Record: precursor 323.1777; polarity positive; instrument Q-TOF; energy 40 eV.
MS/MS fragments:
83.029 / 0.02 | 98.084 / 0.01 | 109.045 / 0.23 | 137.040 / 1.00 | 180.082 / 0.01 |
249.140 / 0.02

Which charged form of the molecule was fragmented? [M+H]+. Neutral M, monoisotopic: 322.1693. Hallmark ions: 109.045 = fluorobenzyl. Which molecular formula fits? C17H23FN2O3. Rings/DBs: 7. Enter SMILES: COC(=O)CCN1CCN(C(=O)c2ccc(F)c(C)c2)C(C)C1.
